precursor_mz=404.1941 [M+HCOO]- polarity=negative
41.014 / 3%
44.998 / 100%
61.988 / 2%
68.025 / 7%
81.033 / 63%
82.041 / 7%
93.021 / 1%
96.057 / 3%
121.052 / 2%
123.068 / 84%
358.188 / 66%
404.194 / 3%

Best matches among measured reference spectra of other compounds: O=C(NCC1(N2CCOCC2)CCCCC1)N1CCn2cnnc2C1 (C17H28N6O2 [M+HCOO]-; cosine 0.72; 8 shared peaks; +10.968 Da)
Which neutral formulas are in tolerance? C18H25N5O3 (+0.4 ppm), C15H29ClF3N3O (+2.1 ppm), C10H29N7O5S (+2.3 ppm), C12H31Cl2N7O (-2.3 ppm), C13H26ClN9O (+2.8 ppm); 21 CHNOPSFCl formulas within 5 ppm
Which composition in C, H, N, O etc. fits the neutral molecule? C18H25N5O3
Equivalents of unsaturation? 9
Functional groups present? methoxy; urea; benzene ring
Molecular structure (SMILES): COc1ccc(CC(C)CNC(=O)N2CCn3cnnc3C2)cc1OC
Which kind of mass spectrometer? Orbitrap ID-X, MSn scans merged into one pseudo-MS2
CE: stepped or merged NCE 15/20/40/60
